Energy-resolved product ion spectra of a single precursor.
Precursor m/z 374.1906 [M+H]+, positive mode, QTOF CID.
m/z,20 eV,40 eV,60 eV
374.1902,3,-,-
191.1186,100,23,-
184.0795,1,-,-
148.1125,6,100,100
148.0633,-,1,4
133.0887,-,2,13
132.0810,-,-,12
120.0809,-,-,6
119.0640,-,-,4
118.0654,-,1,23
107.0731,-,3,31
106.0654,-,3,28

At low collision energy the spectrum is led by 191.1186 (C11H15N2O+); at high energy, 148.1125 (C10H14N+) takes over.
Fragments	191.1186 C11H15N2O+, 148.1125 C10H14N+, 133.0887 C9H11N+, 132.0810 C9H10N+, 107.0731 C7H9N+, 106.0654 C7H8N+
Formula	C20H27N3O2S
Smiles	Cc1cccnc1C(NC(=O)N1CC(C)OC(c2ccsc2)C1)C(C)C
